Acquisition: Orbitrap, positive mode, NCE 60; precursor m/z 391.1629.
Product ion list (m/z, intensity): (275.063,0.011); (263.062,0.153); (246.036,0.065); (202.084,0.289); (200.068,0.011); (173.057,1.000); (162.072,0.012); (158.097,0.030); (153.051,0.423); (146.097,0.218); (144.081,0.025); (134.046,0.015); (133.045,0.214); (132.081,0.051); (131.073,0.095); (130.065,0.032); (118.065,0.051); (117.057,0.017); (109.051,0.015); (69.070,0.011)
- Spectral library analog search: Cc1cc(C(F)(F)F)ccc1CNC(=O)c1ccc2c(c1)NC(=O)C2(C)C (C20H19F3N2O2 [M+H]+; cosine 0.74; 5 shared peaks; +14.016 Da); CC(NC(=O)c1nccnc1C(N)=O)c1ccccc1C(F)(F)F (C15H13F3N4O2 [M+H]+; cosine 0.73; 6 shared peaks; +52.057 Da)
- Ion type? [M+H]+
- Exact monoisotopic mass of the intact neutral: 390.1555
- What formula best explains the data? C21H21F3N2O2
- What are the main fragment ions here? 202.084 C10H11F3N+; 173.057 C9H8F3+; 153.051 C9H7F2+; 146.097 C10H12N+; 133.045 C9H6F+
- Enter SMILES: C12(CCN(CCc3ccc(C(F)(F)F)cc3)CC1)OC(=O)Nc1ccccc12
